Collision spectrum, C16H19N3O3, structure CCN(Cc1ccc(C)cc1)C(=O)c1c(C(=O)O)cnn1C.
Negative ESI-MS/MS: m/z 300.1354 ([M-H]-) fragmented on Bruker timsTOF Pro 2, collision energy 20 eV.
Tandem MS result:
masses: [81.046,118.068,137.071,174.092,227.107,228.113,256.145,300.134]
heights: [32,3,5,12,100,90,26,5]
assignment: ["C4H5N2-","C8H8N-","C7H9N2O-","C11H12NO-",null,"C13H14N3O-","C15H18N3O-","C16H18N3O3-"]
CCS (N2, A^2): 176.0
